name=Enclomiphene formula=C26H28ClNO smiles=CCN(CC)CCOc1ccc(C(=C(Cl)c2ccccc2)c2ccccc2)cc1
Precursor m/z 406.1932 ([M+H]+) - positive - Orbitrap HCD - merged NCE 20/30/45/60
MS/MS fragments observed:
s [over 30%]: 406.1937	100.1118	72.0806	58.0650	44.0494
w [up to 5%]: 241.1019	178.0780	86.0962
